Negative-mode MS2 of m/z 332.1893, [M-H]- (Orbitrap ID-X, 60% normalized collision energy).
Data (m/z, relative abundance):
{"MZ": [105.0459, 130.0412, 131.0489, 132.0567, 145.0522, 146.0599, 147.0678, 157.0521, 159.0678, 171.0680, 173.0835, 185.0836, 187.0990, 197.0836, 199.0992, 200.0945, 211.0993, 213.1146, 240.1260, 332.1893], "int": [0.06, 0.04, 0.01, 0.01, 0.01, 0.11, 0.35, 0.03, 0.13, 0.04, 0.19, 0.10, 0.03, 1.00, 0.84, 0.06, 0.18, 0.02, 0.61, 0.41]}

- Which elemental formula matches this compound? C20H23N5
- What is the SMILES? Cc1cc2ncnc(N3CC4CN(Cc5ccccc5)CC4C3)c2[nH]1
- Record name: 2-benzyl-5-{6-methyl-5H-pyrrolo[3,2-d]pyrimidin-4-yl}-octahydropyrrolo[3,4-c]pyrrole
